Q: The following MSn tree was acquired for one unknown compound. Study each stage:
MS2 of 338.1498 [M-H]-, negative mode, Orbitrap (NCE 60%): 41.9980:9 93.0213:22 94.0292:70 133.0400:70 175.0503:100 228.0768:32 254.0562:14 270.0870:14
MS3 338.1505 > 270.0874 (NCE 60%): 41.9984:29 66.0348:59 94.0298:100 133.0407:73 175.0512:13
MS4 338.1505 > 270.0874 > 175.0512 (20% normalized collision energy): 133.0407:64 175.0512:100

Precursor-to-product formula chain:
C19H20N3O3- -(C5H8)-> C14H12N3O3- -(C5H5NO)-> C9H7N2O2-
Q: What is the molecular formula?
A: C19H21N3O3
Q: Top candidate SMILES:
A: CC(=O)Nc1cccc(NC(=O)c2ccnc(OC3CCCC3)c2)c1
